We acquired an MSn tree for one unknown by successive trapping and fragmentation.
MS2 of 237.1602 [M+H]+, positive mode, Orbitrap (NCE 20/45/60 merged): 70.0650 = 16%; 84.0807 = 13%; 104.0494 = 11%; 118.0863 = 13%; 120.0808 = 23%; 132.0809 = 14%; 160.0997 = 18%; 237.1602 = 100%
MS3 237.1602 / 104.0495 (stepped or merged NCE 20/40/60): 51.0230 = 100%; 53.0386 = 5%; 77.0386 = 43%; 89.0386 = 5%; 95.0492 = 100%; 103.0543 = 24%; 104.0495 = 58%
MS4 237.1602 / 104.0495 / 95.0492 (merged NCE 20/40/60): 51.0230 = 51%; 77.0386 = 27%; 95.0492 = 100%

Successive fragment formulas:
C13H21N2O2+, minus C6H15NO2 gives C7H6N+
Question: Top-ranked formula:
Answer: C13H20N2O2
Question: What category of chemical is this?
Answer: Piperazines
Question: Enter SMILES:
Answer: OCC(O)CN1CCN(c2ccccc2)CC1
